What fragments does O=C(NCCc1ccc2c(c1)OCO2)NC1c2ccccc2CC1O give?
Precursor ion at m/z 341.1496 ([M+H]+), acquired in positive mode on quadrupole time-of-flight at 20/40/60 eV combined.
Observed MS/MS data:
133.065 <100> "C9H9O+"; 149.060 <80> "C9H9O2+"; 209.093 <50> "C10H13N2O3+"; 91.055 <31> "C7H7+"; 105.070 <29> "C8H9+"; 119.050 <23> "C8H7O+"; 150.092 <12> "C9H12NO+"; 115.055 <8> "C9H7+"; 79.054 <8> "C6H7+"; 103.054 <7> "C8H7+"; 192.066 <7> "C10H10NO3+"; 77.039 <7> "C6H5+"
Ion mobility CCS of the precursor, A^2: 170.0
